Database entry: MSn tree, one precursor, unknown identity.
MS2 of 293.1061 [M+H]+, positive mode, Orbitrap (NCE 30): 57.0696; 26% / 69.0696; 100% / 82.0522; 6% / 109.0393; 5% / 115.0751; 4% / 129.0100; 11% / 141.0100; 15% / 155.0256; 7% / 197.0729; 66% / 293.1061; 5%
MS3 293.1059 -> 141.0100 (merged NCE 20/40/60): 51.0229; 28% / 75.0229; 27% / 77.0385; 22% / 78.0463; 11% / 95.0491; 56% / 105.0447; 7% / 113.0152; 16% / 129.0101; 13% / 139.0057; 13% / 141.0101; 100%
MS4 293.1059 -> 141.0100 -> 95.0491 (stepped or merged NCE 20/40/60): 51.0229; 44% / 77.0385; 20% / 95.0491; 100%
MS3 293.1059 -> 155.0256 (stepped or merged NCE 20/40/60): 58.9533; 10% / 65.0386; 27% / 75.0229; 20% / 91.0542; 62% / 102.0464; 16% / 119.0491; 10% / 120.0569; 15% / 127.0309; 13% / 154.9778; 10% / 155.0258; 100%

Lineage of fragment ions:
C15H18ClN2O2+ -(C8H12N2O)-> C7H6ClO+
Formula	C15H17ClN2O2
Smiles	CC(C)(C)C(=O)C(Oc1ccc(Cl)cc1)n1ccnc1
Name	Climbazole
